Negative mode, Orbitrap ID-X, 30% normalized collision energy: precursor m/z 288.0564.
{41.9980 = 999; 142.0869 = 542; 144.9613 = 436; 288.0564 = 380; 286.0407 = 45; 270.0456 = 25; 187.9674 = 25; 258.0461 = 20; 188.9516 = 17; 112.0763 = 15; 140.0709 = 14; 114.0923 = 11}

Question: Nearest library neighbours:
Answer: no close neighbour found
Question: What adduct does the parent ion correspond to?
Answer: [M-H]-
Question: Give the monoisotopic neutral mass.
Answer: 289.0636
Question: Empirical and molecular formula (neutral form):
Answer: C13H17Cl2NO2
Question: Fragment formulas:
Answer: 144.9613 C6H3Cl2-; 142.0869 C7H12NO2-; 41.9980 CNO-
Question: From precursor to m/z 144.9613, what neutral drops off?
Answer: C7H13NO2
Question: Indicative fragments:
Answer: 41.9980 = cyanate
Question: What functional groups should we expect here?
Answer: amide, alcohol, benzene ring, aryl chloride
Question: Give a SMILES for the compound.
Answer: CC(C)CC(CO)NC(=O)c1cc(Cl)cc(Cl)c1
